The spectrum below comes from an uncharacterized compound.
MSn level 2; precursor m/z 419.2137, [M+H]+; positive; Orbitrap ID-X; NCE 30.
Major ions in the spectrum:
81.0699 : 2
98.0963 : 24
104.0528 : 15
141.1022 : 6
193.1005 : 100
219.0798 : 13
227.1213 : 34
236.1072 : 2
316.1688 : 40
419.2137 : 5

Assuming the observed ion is [M+H]+, M is 419.2137 - 1.0073 = 418.2064 Da.
5 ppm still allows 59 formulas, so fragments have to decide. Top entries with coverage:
C16H36FN2O5PS -0.6 ppm, 85%
C20H35ClN2O3S +1.8 ppm, 82%
C18H34N4O3S2 -1.9 ppm, 99%
C19H35N2O4PS +2.2 ppm, 82%
C16H28F2N8OS -2.5 ppm, 99%
Rather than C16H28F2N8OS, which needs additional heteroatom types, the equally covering C18H34N4O3S2 is selected (-1.9 ppm, RDBE 4).
Identify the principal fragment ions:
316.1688 C14H26N3O3S+, loss of C4H9NS
227.1213 C11H19N2OS+, loss of C7H16N2O2S
193.1005 C7H17N2O2S+, loss of C11H18N2OS
104.0528 C4H10NS+, loss of C14H25N3O3S
98.0963 C6H12N+, loss of C12H23N3O3S2
Fragment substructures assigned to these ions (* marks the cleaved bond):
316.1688 *C1(CNC(=O)N2CCCCC2CNS(C)(=O)=O)CCCC1
227.1213 *C(=O)NCC1(N2CCSCC2)CCCC1
193.1005 *N1CCCCC1CNS(C)(=O)=O
104.0528 *N1CCSCC1
Record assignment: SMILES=O=S(C)(=O)NCC1CCCCN1C(=O)NCC1(N2CCSCC2)CCCC1; formula=C18H34N4O3S2
